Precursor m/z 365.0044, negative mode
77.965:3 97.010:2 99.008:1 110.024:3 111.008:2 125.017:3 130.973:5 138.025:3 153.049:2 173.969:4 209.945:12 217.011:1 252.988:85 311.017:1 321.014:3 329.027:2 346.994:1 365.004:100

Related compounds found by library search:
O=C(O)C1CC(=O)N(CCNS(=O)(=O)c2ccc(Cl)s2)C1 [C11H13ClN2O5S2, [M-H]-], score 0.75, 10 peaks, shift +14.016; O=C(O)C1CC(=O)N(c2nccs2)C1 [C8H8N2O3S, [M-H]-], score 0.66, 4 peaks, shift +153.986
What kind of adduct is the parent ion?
[M-H]-
Possible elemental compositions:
C14H10ClF3O6 (-0.3 ppm), C11H7N6O7P (+0.8 ppm), C12H15ClN2O5S2 (+1.6 ppm), C16H15O4PS2 (-8.9 ppm), C10H14ClF2O8P (+9.3 ppm); 174 CHNOPSFCl formulas within 10 ppm
Which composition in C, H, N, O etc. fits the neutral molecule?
C12H15ClN2O5S2
Unsaturation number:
6
Groups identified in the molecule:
carboxylic acid, lactam, sulfonamide, thiophene, aryl chloride
Proposed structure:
Cc1cc(S(=O)(=O)NCCN2CC(C(=O)O)CC2=O)sc1Cl
Name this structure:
1-[2-(5-chloro-4-methylthiophene-2-sulfonamido)ethyl]-5-oxopyrrolidine-3-carboxylic acid
Instrument:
Bruker timsTOF Pro 2
Which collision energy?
stepped 20/40/60 eV
Collision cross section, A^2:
184.2
